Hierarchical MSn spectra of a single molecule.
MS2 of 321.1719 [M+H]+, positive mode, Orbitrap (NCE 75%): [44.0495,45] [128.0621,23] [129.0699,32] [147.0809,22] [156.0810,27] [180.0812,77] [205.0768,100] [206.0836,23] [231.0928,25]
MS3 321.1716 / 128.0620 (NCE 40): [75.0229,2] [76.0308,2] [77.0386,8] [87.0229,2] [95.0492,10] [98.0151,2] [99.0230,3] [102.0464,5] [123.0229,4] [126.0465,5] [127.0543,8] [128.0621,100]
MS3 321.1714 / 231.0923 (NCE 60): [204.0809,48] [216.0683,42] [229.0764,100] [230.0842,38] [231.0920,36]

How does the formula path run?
C19H21N4O+, minus C9H13N4O gives C10H8+
C19H21N4O+, minus C3H10N2O gives C16H11N2+
1. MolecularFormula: C19H20N4O
2. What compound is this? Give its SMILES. NC(=O)c1cccc2cn(-c3ccc(C4CCCNC4)cc3)nc12
3. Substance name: Niraparib
